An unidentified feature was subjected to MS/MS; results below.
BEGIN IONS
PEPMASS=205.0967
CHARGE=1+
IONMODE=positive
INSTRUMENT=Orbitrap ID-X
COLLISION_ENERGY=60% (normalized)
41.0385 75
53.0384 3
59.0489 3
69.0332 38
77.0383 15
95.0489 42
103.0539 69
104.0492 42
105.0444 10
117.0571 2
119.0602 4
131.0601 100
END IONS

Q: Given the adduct [M+H]+, what is the neutral mass? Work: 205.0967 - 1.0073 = 204.0894 Da.
3 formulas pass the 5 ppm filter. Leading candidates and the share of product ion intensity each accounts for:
C6H13ClN6 +2.0 ppm, 20%
C11H12N2O2 -2.2 ppm, 100%
C6H12F4N2O +4.2 ppm, 1%
Only C11H12N2O2 explains m/z 131.0601, assigning it to C8H7N2+; C6H13ClN6 does not.
Note: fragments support C11H12N2O2 best. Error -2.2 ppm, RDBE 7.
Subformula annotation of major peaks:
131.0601 C8H7N2+, loss of C3H6O2 (methyl acetate or propionic acid)
119.0602 C7H7N2+, loss of C4H6O2
77.0383 C6H5+, loss of C5H8N2O2; phenyl
69.0332 C4H5O+, loss of C7H8N2O
41.0385 C3H5+, loss of C8H8N2O2
Annotation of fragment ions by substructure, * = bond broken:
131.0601 *Cn1ncc2ccccc21
119.0602 *n1ncc2ccccc21
69.0332 *CC(C)C(*)=O
What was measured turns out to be CC(Cn1ncc2ccccc21)C(=O)O, i.e. C11H12N2O2.
